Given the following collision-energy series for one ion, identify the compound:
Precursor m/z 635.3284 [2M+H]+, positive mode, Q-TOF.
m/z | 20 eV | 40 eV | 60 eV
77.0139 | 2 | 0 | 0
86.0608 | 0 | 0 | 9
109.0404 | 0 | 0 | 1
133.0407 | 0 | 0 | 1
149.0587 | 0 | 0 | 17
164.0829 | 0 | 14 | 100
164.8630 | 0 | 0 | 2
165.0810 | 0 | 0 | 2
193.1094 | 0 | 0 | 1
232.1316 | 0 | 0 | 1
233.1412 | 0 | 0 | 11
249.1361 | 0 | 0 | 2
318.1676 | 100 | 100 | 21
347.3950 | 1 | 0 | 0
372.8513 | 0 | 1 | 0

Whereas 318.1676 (C14H20N7O2+) is the most intense fragment under gentle conditions, 164.0829 (C8H10N3O+) prevails under harsh ones.
FRAGMENTS	318.1676 C14H20N7O2+; 233.1412 C12H17N4O+; 164.0829 C8H10N3O+
FORMULA	C14H19N7O2
SMILES	n1ccn(C2CN(C(=O)Nc3ccc(N(C)C)nc3)CC2O)n1
